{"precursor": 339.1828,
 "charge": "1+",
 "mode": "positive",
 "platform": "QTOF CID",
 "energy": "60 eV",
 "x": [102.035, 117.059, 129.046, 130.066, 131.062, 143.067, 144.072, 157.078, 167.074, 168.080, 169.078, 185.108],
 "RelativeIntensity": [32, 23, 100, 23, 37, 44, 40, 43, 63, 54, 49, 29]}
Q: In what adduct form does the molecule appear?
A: [M+H]+
Q: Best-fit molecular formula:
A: C19H22N4O2
Q: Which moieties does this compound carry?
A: amide, aniline nitrogen, nitrile, benzene ring, piperidine
Q: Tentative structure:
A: Cc1noc(C)c1CC(=O)NC1CCCN(c2ccccc2C#N)C1
Q: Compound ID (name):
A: N-[1-(2-cyanophenyl)piperidin-3-yl]-2-(3,5-dimethyl-1,2-oxazol-4-yl)acetamide
